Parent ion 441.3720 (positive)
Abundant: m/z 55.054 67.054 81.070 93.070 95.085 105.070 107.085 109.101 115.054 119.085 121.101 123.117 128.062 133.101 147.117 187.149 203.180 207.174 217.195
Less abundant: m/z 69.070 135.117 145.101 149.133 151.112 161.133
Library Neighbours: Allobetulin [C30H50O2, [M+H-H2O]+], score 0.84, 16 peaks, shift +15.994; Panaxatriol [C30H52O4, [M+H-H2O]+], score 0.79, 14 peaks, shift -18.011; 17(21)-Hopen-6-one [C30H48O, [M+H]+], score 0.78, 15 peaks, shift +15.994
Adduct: [M+H-2H2O]+
Neutral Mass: 476.3866
Candidate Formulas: C31H53FS (+1.4 ppm), C30H52O4 (-1.5 ppm), C23H52N6O2S (-2.9 ppm), C28H51F3O2 (+3.6 ppm), C26H48N6O2 (+4.2 ppm); 12 CHNOPSFCl formulas within 5 ppm
Formula: C30H52O4
Fragments: 123.117 C9H15+; 119.085 C9H11+; 109.101 C8H13+; 95.085 C7H11+; 81.070 C6H9+
Class: Triterpenoids
Groups: alcohol, steroid-type tetracycle, prenyl
Smiles: CC(C)=CCCC(C)(O)C1CCC2(C)C1C(O)CC1C3(C)CCC(O)C(C)(C)C3C(O)CC12C
Name: Protopanaxatriol
Main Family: Araliaceae
Instrument: Orbitrap ID-X, MSn scans merged into one pseudo-MS2
Collision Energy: stepped or merged NCE 20/30/40/60
